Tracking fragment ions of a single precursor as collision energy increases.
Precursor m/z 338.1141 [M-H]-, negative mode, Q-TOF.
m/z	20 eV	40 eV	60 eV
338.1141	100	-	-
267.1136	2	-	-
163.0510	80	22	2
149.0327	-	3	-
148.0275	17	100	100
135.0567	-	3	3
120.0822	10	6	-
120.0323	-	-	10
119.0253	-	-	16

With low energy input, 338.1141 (C18H16N3O4-) is the prominent product ion; with high energy input, 148.0275 (C7H4N2O2-) is.
Peak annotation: 163.0510 C8H7N2O2-; 148.0275 C7H4N2O2-; 120.0822 C8H10N-; 119.0253 C6H3N2O-
Proposed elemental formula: C18H17N3O4
Propose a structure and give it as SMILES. CCc1ccccc1NC(=O)C(=O)Nc1ccc2c(c1)oc(=O)n2C
Putative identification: N'-(2-ethylphenyl)-N-(3-methyl-2-oxo-2,3-dihydro-1,3-benzoxazol-6-yl)ethanediamide
